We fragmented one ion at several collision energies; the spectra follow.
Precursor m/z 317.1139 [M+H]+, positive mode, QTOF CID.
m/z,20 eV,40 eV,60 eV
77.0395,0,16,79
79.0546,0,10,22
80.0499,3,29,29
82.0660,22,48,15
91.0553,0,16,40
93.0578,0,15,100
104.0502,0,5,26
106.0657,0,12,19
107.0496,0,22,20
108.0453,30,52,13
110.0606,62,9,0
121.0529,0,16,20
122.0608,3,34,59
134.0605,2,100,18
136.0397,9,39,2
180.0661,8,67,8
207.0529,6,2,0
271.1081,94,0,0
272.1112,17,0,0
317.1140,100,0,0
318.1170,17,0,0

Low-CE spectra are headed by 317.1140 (C16H17N2O5+); high-CE spectra are headed by 93.0578 (C6H7N+).
FRAGMENTS: 271.1081 C15H15N2O3+; 180.0661 C9H10NO3+; 136.0397 C7H6NO2+; 134.0605 C8H8NO+; 122.0608 C7H8NO+; 121.0529 C7H7NO+; 110.0606 C6H8NO+; 108.0453 C6H6NO+
FORMULA: C16H16N2O5
SMILES: O=C(Nc1ccc(OCC(=O)O)cc1C)c1cc(C2CC2)no1
